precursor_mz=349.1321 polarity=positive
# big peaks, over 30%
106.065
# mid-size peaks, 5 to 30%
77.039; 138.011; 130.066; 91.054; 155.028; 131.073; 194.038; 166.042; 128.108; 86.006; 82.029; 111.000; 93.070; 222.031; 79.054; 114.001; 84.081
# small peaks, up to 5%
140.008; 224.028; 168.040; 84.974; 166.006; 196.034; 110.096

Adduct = [M+H]+
Formula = C18H21ClN2O3
Fragments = 194.038 C10H9ClNO+, 166.042 C9H9ClN+, 138.011 C7H5ClN+, 131.073 C9H9N+, 130.066 C9H8N+, 106.065 C7H8N+, 91.054 C7H7+, 77.039 C6H5+
Smiles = O=C1C(C(=O)N2C3CCC2CC(O)C3)CCN1c1cccc(Cl)c1
Instrument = Bruker timsTOF Pro 2
Collision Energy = 60 eV
Ccs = 184.8
